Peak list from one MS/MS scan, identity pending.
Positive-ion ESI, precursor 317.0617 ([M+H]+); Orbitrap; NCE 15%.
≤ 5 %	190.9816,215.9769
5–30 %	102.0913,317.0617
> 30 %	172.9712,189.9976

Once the [M+H]+ adduct is accounted for, M = 317.0617 - 1.0073 = 316.0544 Da.
Allowing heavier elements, C11H17BrN4O2 fits at +3.0 ppm (RDBE 5).
Peak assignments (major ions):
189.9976 C5H9BrN3+, loss of C6H9NO2
172.9712 C5H6BrN2+, loss of C6H12N2O2
102.0913 C5H12NO+, loss of C6H6BrN3O
Formula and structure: C11H17BrN4O2; Cn1cc(Br)c(CNC(=O)NC2CCCOC2)n1
